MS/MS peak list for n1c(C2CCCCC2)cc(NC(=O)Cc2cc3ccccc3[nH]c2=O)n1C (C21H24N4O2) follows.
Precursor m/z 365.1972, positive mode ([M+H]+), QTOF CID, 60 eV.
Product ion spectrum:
158.060 100
130.066 67
98.072 26
180.150 9
103.055 7
128.050 6
115.055 6
